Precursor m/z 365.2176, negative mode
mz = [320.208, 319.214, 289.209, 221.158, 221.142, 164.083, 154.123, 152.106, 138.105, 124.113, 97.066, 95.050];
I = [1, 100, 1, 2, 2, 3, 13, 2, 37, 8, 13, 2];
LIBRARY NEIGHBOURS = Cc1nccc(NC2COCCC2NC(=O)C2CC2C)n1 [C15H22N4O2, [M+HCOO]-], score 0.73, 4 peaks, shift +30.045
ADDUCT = [M+HCOO]-
CANDIDATE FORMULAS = C15H27F3N4 (+1.9 ppm), C17H36OS2 (-4.2 ppm), C17H28N4O2 (-5.7 ppm); 13 CHNOPSFCl formulas within 10 ppm
FORMULA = C17H28N4O2
FRAGMENTS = 319.214 C17H27N4O2-; 164.083 C8H10N3O-; 154.123 C9H16NO-; 138.105 C7H12N3-; 124.113 C8H14N-; 97.066 C6H9O-
GROUPS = urea, morpholine, pyrazole
SMILES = CCCc1cc(NC(=O)N2CCOC3(CCCCC3)C2)n(C)n1
NAME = N-(1-methyl-3-propyl-1H-pyrazol-5-yl)-1-oxa-4-azaspiro[5.5]undecane-4-carboxamide
INSTRUMENT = Bruker timsTOF Pro 2
COLLISION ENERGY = 40 eV
CCS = 196.3
